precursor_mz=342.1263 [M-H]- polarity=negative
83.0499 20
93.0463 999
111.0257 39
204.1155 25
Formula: C18H18FN3O3
Smiles: O=C(Nc1ccccn1)C1CCCN(C(=O)c2ccc(O)c(F)c2)C1
Instrument: Bruker timsTOF Pro 2
Collision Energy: 60 eV
Ccs: 186.3
